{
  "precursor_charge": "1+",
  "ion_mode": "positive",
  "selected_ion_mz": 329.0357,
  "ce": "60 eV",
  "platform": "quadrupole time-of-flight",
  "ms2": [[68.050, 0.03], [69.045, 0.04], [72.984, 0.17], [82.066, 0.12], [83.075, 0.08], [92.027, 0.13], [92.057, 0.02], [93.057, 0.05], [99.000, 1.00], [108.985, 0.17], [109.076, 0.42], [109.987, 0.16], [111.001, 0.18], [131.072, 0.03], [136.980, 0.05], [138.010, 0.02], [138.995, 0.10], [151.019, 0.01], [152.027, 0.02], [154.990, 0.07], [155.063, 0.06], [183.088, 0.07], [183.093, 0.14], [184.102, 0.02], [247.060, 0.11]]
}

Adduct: [M+H]+
Precursor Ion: C13H14ClN2O4S+
Formula: C13H13ClN2O4S
Name: 2-chloro-4-[(4-cyanopiperidin-1-yl)sulfonyl]benzoic acid
Smiles: c1(C(=O)O)ccc(S(=O)(=O)N2CCC(C#N)CC2)cc1Cl
